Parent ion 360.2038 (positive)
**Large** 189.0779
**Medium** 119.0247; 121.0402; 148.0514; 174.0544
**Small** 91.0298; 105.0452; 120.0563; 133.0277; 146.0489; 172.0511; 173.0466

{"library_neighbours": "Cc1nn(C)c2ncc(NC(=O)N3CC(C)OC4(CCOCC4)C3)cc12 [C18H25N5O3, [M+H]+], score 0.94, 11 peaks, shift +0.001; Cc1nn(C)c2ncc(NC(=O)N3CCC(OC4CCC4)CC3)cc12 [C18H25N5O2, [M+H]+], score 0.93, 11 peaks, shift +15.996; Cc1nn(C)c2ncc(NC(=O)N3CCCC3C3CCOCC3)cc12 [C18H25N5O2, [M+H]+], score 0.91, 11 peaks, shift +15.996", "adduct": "[M+H]+", "neutral_mass": "359.1957", "formula": "C18H25N5O3", "fragments": "189.0779 C9H9N4O+, 173.0466 C8H5N4O+, 121.0402 C6H5N2O+", "smiles": "Cc1nn(C)c2ncc(NC(=O)N3CC(C)(C)OC4(CCOC4)C3)cc12", "instrument": "Bruker timsTOF Pro 2", "collision_energy": "60 eV", "ccs": "192.2"}
